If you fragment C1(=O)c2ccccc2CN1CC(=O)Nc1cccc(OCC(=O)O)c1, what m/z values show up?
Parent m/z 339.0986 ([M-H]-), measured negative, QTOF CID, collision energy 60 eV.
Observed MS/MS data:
+++ [>30%]: 90.0359 [C6H4N-], 108.0438, 118.0298 [C7H4NO-], 131.0366, 132.0446, 133.0169 [C7H3NO2-], 134.0217, 146.0600
++ [5-30%]: 154.0326 [C10H4NO-], 210.0715
